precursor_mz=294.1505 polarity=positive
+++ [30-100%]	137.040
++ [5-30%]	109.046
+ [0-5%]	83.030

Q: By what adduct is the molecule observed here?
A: [M+H]+
Q: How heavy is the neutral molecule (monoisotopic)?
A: 293.1427
Q: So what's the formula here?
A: C16H20FNO3
Q: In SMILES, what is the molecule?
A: Cc1ccc(C(=O)N2CCCC(CC(=O)O)CC2)c(F)c1
Q: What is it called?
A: 2-[1-(2-fluoro-4-methylbenzoyl)azepan-4-yl]acetic acid
Q: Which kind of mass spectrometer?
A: Bruker timsTOF Pro 2
Q: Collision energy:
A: 40 eV
Q: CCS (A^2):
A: 166.3
